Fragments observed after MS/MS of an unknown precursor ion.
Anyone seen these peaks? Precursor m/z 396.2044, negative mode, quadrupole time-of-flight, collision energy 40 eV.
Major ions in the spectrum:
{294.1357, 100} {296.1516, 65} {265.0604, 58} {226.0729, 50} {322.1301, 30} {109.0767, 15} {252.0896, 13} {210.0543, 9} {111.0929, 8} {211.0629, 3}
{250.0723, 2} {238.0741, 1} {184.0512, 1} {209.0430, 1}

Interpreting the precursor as [M-H]- gives M = 396.2044 + 1.0073, i.e. 397.2117 Da.
Mass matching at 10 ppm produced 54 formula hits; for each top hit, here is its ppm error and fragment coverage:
C21H27N5O3 +0.7 ppm, 100%
C21H35NO2S2 +1.9 ppm, 93%
C14H32FN7OS2 +5.8 ppm, 96%
Record: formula C21H27N5O3; mass accuracy +0.7 ppm; RDBE 11; chosen by fragment support.
Given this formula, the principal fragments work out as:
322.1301 C17H16N5O2-, loss of C4H10O
296.1516 C16H18N5O-, loss of a Boc group, as isobutene + CO2 (C5H8O2)
294.1357 C16H16N5O-, loss of C5H10O2
252.0896 C13H10N5O-, loss of C8H16O2
226.0729 C11H8N5O-, loss of C10H18O2
Structural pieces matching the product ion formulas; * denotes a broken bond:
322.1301 *C(=O)C(CC(C)C)Nc1nc2c(cnn2-c2ccccc2)c(=O)[nH]1
296.1516 *C(CC(C)C)Nc1nc2c(cnn2-c2ccccc2)c(=O)[nH]1
294.1357 *C(CC(C)C)Nc1nc2c(cnn2-c2ccccc2)c(=O)[nH]1
252.0896 *CC(*)Nc1nc2c(cnn2-c2ccccc2)c(=O)[nH]1
Spectrum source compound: CC(C)CC(Nc1nc2c(cnn2-c2ccccc2)c(=O)[nH]1)C(=O)OC(C)(C)C, C21H27N5O3.
